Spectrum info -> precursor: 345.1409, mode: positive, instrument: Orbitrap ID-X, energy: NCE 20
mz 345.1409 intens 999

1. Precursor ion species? [M+H]+
2. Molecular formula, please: C14H24N4O2S2
